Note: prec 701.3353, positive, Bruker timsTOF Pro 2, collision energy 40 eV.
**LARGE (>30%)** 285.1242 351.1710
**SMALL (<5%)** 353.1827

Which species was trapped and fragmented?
[2M+H]+
Deduce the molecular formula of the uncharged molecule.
C21H22N2O3
Assign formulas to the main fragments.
351.1710 C21H23N2O3+, 285.1242 C16H17N2O3+
Structure, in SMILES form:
COc1cc(C)ccc1Oc1ccc(NC(=O)C2CC3C=CC2C3)cn1
Compound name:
N-[6-(2-methoxy-4-methylphenoxy)pyridin-3-yl]bicyclo[2.2.1]hept-5-ene-2-carboxamide
